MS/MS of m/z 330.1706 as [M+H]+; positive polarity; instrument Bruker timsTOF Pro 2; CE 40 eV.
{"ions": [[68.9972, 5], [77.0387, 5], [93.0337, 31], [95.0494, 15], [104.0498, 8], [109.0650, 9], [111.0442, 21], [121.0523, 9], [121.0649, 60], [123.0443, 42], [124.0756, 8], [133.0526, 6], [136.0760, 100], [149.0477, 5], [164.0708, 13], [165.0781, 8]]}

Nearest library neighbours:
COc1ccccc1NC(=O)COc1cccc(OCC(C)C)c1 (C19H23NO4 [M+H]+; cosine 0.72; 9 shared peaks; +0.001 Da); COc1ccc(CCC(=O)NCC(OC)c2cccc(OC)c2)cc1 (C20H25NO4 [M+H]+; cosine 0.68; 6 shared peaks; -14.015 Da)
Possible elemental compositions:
C14H26F3NO2S (-0.9 ppm), C19H23NO4 (+1.9 ppm), C10H28N5O3PS (-5.2 ppm), C16H27NO4S (-8.4 ppm); 35 CHNOPSFCl formulas within 10 ppm
Deduce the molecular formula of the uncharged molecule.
C19H23NO4
Assign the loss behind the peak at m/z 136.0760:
C11H14O3
Enter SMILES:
COc1ccc(NC(=O)COc2cccc(OCC(C)C)c2)cc1
